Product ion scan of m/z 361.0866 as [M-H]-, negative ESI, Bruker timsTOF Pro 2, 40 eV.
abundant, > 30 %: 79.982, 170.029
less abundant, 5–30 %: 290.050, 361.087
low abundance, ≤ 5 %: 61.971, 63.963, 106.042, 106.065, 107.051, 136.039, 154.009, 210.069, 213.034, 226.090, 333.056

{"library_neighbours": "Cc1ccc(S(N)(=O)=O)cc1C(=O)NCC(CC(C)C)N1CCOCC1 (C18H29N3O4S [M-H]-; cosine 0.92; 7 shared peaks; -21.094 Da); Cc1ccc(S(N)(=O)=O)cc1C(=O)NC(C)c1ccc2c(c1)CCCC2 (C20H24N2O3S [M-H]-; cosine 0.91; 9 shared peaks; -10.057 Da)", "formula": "C17H18N2O5S", "fragments": "290.050 C14H12NO4S-, 170.029 C7H8NO2S-, 79.982 H2NO2S-", "smiles": "Cc1ccc(S(N)(=O)=O)cc1C(=O)NCc1ccc2c(c1)OCCO2"}
